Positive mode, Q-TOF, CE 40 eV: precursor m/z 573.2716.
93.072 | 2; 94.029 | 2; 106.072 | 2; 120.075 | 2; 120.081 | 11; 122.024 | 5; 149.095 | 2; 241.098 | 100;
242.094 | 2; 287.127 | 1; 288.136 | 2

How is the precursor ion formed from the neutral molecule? [2M+H]+. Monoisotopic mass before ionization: 286.1317. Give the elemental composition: C16H18N2O3. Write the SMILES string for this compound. CCOCc1ccc(CNC(=O)c2ccc(O)nc2)cc1.
